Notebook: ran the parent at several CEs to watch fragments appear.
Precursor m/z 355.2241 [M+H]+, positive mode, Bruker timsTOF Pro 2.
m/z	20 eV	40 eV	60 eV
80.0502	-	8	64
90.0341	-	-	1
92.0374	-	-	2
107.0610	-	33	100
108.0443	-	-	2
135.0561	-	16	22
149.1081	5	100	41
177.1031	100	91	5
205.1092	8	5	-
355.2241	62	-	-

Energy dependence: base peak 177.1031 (C10H13N2O+) at low CE -> 107.0610 (C6H7N2+) at high CE.
1. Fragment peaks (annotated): 177.1031 C10H13N2O+, 149.1081 C9H13N2+, 135.0561 C7H7N2O+, 107.0610 C6H7N2+, 80.0502 C5H6N+
2. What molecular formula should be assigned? C19H26N6O
3. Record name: 4-[1-(5-cyclopropyl-1-propyl-1H-pyrazole-4-carbonyl)piperidin-3-yl]pyrimidin-2-amine
4. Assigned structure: CCCn1ncc(C(=O)N2CCCC(c3ccnc(N)n3)C2)c1C1CC1
